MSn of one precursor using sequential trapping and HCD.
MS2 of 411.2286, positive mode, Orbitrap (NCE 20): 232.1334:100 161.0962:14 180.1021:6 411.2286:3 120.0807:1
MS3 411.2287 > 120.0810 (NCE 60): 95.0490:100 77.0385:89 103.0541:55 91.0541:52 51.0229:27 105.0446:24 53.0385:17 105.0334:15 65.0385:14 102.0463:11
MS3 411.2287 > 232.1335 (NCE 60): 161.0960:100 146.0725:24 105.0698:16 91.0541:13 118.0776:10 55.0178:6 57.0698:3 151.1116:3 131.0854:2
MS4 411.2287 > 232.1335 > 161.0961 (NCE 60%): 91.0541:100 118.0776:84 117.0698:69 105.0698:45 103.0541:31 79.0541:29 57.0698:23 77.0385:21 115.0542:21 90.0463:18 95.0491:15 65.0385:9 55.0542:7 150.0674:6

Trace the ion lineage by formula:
C24H31N2O4+ -(C16H21NO4)-> C8H10N+
C24H31N2O4+ -(C10H13NO2)-> C14H18NO2+ -(C3H5NO)-> C11H13O+
1. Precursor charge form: [M+H]+
2. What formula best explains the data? C24H30N2O4
3. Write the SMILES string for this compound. COC(=O)C(Cc1ccccc1)NC(=O)CCNC(=O)c1ccc(C(C)(C)C)cc1
